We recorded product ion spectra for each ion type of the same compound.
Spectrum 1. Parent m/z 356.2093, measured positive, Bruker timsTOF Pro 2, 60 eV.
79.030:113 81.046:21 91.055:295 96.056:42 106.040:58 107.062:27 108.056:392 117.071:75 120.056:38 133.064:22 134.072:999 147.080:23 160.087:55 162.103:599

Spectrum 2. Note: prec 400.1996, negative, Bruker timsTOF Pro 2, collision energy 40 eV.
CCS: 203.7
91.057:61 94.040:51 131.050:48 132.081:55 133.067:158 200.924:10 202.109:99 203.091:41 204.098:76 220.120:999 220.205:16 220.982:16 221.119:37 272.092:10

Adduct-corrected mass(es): 355.2020 from 356.2093 as [M+H]+; 355.2014 from 400.1996 as [M+HCOO]-.
- Formula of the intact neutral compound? C19H25N5O2
- Assign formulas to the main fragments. from the [M+H]+ precursor, 162.103 C9H12N3+, 134.072 C7H8N3+, 108.056 C5H6N3+, 91.055 C7H7+, 79.030 C4H3N2+
- Compound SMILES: O=C(NC(CO)Cc1ccccc1)NC1CCCN(c2ncccn2)C1
